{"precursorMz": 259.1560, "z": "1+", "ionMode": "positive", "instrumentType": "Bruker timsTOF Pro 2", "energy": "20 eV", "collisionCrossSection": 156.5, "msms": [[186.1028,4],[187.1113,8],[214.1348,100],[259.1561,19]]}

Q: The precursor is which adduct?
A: [M+H]+
Q: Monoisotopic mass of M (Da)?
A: 258.1481
Q: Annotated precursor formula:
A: C14H19N4O+
Q: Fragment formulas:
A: 214.1348 C13H16N3+; 186.1028 C11H12N3+
Q: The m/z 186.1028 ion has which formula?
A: C11H12N3+
Q: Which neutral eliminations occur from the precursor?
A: CH3NO (formamide (or NH3 + CO)) to 214.1348
Q: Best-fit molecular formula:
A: C14H18N4O
Q: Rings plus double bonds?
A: 8
Q: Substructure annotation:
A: amide, tertiary amine, benzene ring, pyrimidine
Q: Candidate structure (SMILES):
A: Cc1nc(CN(C)C(C)C(N)=O)nc2ccccc12
